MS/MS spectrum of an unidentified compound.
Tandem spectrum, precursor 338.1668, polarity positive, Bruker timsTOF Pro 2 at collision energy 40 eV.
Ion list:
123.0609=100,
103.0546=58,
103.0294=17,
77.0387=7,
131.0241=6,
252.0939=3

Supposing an [M+H]+ ion, M works out to 338.1668 - 1.0073 = 337.1595 Da.
Formula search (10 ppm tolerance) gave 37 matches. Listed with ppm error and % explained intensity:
C20H20FN3O +1.4 ppm, 100%
C17H21F2N3O2 -2.0 ppm, 100%
C19H25ClFNO -4.0 ppm, 100%
C12H19N9O3 -4.6 ppm, 100%
C13H17F2N9 +6.0 ppm, 100%
No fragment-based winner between C20H20FN3O and C12H19N9O3; C20H20FN3O is assigned (+1.4 ppm, RDBE 12).
How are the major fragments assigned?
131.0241 C7H3N2O+, loss of C13H18FN
123.0609 C8H8F+, loss of C12H13N3O
103.0546 C8H7+, loss of C12H14FN3O
103.0294 C6H3N2+, loss of C14H18FNO
77.0387 C6H5+, loss of C14H16FN3O; phenyl
What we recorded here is 5-cyano-N-cyclopentyl-N-[2-(3-fluorophenyl)ethyl]pyridine-2-carboxamide, with formula C20H20FN3O and SMILES N#Cc1ccc(C(=O)N(CCc2cccc(F)c2)C2CCCC2)nc1.
